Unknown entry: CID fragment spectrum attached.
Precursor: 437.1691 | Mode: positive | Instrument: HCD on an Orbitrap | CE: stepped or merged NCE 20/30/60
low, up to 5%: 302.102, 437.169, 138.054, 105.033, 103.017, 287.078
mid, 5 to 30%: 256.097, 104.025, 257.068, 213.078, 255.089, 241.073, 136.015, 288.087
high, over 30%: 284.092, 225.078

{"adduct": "[M+H]+", "formula": "C24H24N2O6", "class": "Benzenoids > Benzene and substituted derivatives", "smiles": "COc1ccc(OC)c(NC(=O)c2ccc(C(=O)Nc3cc(OC)ccc3OC)cc2)c1"}
